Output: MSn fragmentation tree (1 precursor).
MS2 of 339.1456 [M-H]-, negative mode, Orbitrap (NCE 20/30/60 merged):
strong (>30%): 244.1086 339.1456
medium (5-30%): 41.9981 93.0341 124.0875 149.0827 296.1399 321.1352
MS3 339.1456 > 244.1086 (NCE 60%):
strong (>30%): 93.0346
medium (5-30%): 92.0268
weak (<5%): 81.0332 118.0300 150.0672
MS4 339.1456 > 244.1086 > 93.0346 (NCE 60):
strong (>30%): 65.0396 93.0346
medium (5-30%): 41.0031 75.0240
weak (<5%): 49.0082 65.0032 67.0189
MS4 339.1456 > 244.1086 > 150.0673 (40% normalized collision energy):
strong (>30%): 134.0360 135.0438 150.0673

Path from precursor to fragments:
C18H19N4O3- -(C5H5NO)-> C13H14N3O2- -(C7H9N3O)-> C6H5O-
C18H19N4O3- -(C5H5NO)-> C13H14N3O2- -(C6H6O)-> C7H8N3O-
Predicted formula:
C18H20N4O3
Propose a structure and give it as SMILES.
C#CCCOc1ccc(C(=O)Nc2c(C(N)=O)n[nH]c2C(C)C)cc1
